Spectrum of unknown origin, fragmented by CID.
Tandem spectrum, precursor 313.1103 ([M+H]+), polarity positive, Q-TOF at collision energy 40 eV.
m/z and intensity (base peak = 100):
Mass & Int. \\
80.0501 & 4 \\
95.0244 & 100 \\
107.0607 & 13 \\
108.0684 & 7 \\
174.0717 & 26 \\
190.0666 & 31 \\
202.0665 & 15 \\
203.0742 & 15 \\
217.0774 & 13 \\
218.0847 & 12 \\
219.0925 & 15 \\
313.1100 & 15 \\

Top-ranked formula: C16H13FN4O2. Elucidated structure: O=C(NCc1ccnc(Oc2ccc(F)cc2)c1)c1cn[nH]c1.
